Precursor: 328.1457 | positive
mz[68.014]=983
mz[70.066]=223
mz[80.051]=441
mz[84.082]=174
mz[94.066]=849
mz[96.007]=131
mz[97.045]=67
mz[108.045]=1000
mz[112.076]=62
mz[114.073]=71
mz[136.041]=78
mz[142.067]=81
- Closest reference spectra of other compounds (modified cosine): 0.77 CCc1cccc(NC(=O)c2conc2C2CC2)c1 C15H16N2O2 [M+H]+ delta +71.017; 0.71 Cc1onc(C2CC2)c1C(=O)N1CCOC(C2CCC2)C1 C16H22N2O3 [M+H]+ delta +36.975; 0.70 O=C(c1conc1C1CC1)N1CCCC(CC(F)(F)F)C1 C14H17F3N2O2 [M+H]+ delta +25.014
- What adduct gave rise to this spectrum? [M+H]+
- Formula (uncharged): C15H19F2N3O3
- Can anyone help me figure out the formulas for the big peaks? 114.073 C6H9FN+, 96.007 C4H2NO2+, 84.082 C5H10N+, 70.066 C4H8N+, 68.014 C3H2NO+
- Structure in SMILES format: c1onc(C2CC2)c1C(=O)N(C)C1CC(NC(=O)C(C)(F)F)C1
- Instrument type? Bruker timsTOF Pro 2
- Which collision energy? 60 eV
- CCS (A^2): 175.1
